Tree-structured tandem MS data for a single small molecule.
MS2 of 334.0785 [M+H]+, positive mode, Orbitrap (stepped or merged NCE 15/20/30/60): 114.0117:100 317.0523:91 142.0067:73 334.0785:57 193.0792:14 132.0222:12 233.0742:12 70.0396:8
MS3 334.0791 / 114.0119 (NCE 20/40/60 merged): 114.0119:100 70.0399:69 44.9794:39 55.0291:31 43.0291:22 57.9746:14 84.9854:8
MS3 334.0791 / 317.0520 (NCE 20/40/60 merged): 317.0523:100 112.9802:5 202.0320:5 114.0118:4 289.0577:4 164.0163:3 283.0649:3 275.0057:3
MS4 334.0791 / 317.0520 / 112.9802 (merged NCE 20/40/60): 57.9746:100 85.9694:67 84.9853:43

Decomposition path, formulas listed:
C14H16N5OS2+, minus C11H12N2OS gives C3H4N3S+
C14H16N5OS2+, minus H3N gives C14H13N4OS2+
{"formula": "C14H15N5OS2", "smiles": "CC1CCc2c(sc(NC(=O)CSc3ncn[nH]3)c2C#N)C1"}
